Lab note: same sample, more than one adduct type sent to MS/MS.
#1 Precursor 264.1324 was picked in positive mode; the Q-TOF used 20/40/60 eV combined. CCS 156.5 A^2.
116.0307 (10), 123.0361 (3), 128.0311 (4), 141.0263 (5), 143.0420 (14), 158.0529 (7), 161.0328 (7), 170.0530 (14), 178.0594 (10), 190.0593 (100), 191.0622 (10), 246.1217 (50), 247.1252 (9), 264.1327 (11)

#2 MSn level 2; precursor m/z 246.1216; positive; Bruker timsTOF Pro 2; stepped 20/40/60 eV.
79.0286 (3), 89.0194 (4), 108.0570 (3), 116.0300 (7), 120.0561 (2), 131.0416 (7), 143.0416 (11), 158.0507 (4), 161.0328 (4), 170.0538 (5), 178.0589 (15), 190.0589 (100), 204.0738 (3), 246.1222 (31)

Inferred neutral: 263.1251 from 264.1324 as [M+H]+; 263.1249 from 246.1216 as [M+H-H2O]+
Elemental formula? C11H16F3N3O. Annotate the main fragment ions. from the [M+H]+ precursor, 246.1217 C11H15F3N3+, 190.0593 C7H7F3N3+, 178.0594 C6H7F3N3+, 170.0530 C7H6F2N3+, 143.0420 C6H5F2N2+. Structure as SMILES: CCCC(O)CNc1nc(C)cc(C(F)(F)F)n1.
